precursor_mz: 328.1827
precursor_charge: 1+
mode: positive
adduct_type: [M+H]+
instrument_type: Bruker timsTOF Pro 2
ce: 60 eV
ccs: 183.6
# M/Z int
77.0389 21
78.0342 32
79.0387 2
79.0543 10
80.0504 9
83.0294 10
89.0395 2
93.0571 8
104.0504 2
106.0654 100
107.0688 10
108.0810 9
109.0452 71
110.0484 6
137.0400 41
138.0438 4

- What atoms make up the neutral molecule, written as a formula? C19H22FN3O
- Connectivity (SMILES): Cc1cc(C(=O)N2CCN(C(C)c3cccnc3)CC2)ccc1F
